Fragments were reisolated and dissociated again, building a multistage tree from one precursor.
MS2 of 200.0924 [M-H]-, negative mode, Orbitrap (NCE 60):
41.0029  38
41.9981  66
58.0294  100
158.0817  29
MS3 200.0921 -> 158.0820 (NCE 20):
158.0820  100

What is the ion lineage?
C9H14NO4- -(C2H2O)-> C7H12NO3-
formula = C9H15NO4
smiles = CC(=O)NC(C(=O)O)C1CCOCC1
